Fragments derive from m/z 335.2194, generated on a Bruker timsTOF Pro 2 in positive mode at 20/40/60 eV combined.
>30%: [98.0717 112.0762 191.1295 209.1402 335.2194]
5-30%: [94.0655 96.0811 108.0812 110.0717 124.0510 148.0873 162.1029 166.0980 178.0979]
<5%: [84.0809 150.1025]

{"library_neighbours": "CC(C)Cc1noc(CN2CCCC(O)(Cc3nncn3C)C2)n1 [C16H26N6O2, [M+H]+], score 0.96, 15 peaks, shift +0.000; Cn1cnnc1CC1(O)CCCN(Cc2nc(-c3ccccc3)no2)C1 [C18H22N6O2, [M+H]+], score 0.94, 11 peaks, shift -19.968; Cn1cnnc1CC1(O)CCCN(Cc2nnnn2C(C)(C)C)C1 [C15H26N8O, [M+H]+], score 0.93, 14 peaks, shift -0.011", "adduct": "[M+H]+", "candidate_formulas": "C16H26N6O2 (+1.2 ppm), C16H34N2OS2 (+2.6 ppm), C20H30O4 (-6.8 ppm), C18H35ClOS (+7.2 ppm), C14H25F3N6 (+8.5 ppm); 21 CHNOPSFCl formulas within 10 ppm", "formula": "C16H26N6O2", "precursor_ion": "C16H27N6O2+", "fragments": "209.1402 C10H17N4O+, 191.1295 C10H15N4+, 178.0979 C9H12N3O+, 166.0980 C8H12N3O+, 148.0873 C8H10N3+, 112.0762 C6H10NO+, 110.0717 C5H8N3+, 98.0717 C4H8N3+", "smiles": "Cn1cnnc1CC1(O)CCCN(Cc2nc(C(C)(C)C)no2)C1"}
